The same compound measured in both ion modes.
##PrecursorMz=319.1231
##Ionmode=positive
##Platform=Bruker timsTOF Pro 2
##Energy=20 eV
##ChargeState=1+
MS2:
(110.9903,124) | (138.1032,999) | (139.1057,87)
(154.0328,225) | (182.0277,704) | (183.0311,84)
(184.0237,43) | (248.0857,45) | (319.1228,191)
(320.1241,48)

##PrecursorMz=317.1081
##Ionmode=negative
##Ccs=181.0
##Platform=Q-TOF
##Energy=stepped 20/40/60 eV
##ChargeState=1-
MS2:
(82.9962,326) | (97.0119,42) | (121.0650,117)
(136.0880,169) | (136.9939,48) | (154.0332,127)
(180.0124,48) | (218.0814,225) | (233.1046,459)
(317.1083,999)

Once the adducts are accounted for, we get 318.1158 from 319.1231 as [M+H]+; 318.1154 from 317.1081 as [M-H]-.
Question: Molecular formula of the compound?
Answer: C15H18N4O2S
Question: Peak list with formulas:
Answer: from the [M+H]+ precursor, 182.0277 C8H8NO2S+, 154.0328 C7H8NOS+, 138.1032 C7H12N3+, 110.9903 C5H3OS+
Question: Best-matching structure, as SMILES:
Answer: CN(CC(=O)Nc1cc(C2CC2)nn1C)C(=O)c1cccs1
